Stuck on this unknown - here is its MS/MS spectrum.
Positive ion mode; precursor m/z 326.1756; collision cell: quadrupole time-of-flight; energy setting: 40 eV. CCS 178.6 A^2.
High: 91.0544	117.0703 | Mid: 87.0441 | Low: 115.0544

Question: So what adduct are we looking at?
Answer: [M+H]+
Question: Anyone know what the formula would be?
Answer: C20H23NO3
Question: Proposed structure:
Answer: c1ccc(CC(CNC(=O)C2COCCO2)c2ccccc2)cc1
